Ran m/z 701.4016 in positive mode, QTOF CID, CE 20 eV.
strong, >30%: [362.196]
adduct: [2M+Na]+
formula: C19H25N5O
